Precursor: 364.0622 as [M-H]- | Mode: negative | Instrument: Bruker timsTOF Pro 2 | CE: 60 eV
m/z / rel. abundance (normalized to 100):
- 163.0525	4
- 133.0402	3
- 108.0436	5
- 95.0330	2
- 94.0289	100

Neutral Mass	365.0698
Formula	C17H17Cl2N3O2
Smiles	CC1CN(c2cc(Cl)ccc2Cl)CCN1C(=O)c1cccc(=O)[nH]1
